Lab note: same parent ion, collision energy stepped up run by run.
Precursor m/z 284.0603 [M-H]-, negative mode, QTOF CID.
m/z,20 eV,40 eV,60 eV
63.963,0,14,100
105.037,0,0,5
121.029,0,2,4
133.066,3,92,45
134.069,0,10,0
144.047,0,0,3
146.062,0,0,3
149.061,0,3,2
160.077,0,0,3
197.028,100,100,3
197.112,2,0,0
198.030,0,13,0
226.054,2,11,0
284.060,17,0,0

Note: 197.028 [C9H9O3S-] is the top peak at low CE, replaced by 63.963 [O2S-] once the energy is high.
1. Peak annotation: 226.054 C10H12NO3S-, 197.028 C9H9O3S-, 133.066 C9H9O-, 63.963 O2S-
2. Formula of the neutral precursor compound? C12H15NO5S
3. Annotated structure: O1c2ccc(S(=O)(=O)N(C)CC(=O)O)cc2CC1C
4. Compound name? 2-(N-methyl-2-methyl-2,3-dihydro-1-benzofuran-5-sulfonamido)acetic acid
